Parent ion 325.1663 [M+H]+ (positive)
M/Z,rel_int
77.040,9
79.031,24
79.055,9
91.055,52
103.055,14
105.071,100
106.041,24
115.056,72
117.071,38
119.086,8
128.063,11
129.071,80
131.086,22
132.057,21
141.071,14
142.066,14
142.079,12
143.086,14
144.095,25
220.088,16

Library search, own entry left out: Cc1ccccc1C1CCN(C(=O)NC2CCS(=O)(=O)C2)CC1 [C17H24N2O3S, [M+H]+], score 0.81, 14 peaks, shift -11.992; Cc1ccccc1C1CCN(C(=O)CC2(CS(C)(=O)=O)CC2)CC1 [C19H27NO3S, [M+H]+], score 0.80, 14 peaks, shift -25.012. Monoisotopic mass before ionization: 324.1586. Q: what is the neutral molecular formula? C18H20N4O2. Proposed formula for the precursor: C18H21N4O2+. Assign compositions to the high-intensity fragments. 129.071 C10H9+, 115.056 C9H7+, 105.071 C8H9+. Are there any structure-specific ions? 91.055 = benzyl/tropylium. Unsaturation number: 11. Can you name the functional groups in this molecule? amide, benzene ring, pyrrolidine. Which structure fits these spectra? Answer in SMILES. Cc1ccccc1C1CC(C)N(C(=O)c2nccnc2C(N)=O)C1. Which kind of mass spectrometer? Bruker timsTOF Pro 2. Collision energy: 60 eV. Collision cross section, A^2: 179.1.
